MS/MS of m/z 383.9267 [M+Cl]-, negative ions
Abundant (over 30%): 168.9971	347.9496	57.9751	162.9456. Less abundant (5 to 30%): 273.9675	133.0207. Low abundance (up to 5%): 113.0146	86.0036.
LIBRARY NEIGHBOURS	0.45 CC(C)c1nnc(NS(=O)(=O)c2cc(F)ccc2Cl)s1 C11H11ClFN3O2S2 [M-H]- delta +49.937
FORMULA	C11H9ClFN3OS3
FRAGMENTS	347.9496 C11H8ClFN3OS3-, 273.9675 C9H6ClFN3S2-, 57.9751 CNS-
NEUTRAL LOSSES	ClH (hydrogen chloride) to 347.9496
SMILES	c1(F)ccc(NC(=O)CSc2nc(SC)ns2)cc1Cl
NAME	N-(3-chloro-4-fluorophenyl)-2-{[3-(methylsulfanyl)-1,2,4-thiadiazol-5-yl]sulfanyl}acetamide
INSTRUMENT	Orbitrap ID-X, MSn scans merged into one pseudo-MS2
COLLISION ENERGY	stepped or merged NCE 15/20/40/60
